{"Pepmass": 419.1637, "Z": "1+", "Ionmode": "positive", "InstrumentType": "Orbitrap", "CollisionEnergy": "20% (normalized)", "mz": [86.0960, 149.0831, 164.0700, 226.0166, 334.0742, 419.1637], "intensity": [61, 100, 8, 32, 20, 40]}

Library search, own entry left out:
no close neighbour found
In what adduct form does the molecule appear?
[M+H]+
Formula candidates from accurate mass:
C21H26N2O5S (+0.4 ppm), C17H29ClF2O7 (-1.3 ppm), C16H29F3N2O3S2 (-1.8 ppm), C19H28FO7P (+1.8 ppm), C13H21F2N10O2P (+2.3 ppm); 84 CHNOPSFCl formulas within 5 ppm
Molecular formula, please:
C21H26N2O5S
Proposed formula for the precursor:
C21H27N2O5S+
Determine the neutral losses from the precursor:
C5H11N (piperidine) to 334.0742
Best-matching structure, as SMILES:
COc1ccccc1C(CNS(=O)(=O)c1ccc2c(c1)OCO2)N1CCCCC1
